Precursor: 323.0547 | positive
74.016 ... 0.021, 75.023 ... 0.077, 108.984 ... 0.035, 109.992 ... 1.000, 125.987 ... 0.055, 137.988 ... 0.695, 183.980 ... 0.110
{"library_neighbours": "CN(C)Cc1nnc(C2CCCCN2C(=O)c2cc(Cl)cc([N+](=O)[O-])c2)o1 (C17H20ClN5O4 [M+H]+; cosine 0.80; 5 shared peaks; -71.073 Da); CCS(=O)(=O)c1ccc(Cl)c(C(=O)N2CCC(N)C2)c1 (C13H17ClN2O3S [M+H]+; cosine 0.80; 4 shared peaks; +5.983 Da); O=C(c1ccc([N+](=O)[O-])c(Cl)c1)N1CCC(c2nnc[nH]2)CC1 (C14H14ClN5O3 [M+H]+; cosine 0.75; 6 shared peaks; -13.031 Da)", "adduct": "[M+H]+", "candidate_formulas": "C13H11ClN4O4 (+1.7 ppm), C10H12ClFN4O5 (-1.9 ppm), C7H11F4N4O4P (+6.3 ppm); 98 CHNOPSFCl formulas within 10 ppm", "formula": "C13H11ClN4O4", "groups": "amide, nitro, benzene ring, aryl chloride", "smiles": "O=C(NCc1nnc(C2CC2)o1)c1cc(Cl)cc([N+](=O)[O-])c1", "instrument": "Bruker timsTOF Pro 2", "collision_energy": "60 eV", "ccs": "179.9"}
